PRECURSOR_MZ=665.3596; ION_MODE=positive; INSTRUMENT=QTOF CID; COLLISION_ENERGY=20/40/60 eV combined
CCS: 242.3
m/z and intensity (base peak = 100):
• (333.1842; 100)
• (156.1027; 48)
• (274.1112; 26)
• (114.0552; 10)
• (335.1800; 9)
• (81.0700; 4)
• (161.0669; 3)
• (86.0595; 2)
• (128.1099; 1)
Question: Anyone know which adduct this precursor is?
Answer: [2M+H]+
Question: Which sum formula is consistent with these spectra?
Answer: C15H28N2O4S
Question: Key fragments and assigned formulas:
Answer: 333.1842 C15H29N2O4S+; 274.1112 C12H20NO4S+; 156.1027 C8H14NO2+; 114.0552 C5H8NO2+; 81.0700 C6H9+
Question: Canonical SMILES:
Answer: CC(C)NC(=O)CCCC(=O)NC1CCCC(S(C)(=O)=O)C1
